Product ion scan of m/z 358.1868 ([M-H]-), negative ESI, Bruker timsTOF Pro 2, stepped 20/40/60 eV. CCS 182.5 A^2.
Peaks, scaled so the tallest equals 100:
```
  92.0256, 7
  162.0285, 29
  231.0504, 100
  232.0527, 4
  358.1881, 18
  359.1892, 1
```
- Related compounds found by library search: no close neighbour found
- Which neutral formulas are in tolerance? C12H26N9O2P (-1.8 ppm), C16H24F3N5O (+2.2 ppm), C16H29F4NOS (+9.7 ppm); 41 CHNOPSFCl formulas within 10 ppm
- Which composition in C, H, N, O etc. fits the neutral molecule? C16H24F3N5O
- 2D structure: CC1(C)CCCN(C(=O)NCCNc2nccc(C(F)(F)F)n2)CC1
